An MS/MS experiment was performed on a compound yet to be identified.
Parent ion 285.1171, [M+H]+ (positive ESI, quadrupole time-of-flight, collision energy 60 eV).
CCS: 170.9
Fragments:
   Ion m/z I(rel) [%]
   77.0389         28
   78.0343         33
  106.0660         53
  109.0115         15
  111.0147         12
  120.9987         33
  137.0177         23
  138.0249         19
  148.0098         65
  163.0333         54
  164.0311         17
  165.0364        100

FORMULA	C15H16N4S
SMILES	CCc1cc2c(NC(C)c3cccnc3)ncnc2s1
NAME	6-ethyl-N-[1-(pyridin-3-yl)ethyl]thieno[2,3-d]pyrimidin-4-amine
